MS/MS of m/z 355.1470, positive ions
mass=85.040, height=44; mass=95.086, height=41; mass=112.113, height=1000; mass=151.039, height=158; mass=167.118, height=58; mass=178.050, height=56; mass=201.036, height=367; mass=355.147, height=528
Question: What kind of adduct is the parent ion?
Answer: [M+H]+
Question: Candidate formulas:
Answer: C17H20F2N2O4 (+1.7 ppm), C14H24ClF5O2 (+3.5 ppm), C12H23FN4O5S (+6.8 ppm), C16H22N2O7 (-8.4 ppm), C12H19ClN10O (-9.8 ppm); 79 CHNOPSFCl formulas within 10 ppm
Question: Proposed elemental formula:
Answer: C17H20F2N2O4
Question: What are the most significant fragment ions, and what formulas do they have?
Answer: 201.036 C9H7F2O3+; 151.039 C8H7O3+; 112.113 C7H14N+
Question: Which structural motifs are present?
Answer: urea; benzene ring
Question: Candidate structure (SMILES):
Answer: c1(OC(F)F)cc2c(cc1CNC(=O)NCC1(C3CC3)CC1)OCO2
Question: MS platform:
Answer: Bruker timsTOF Pro 2
Question: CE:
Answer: 20 eV
Question: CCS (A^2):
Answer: 178.1
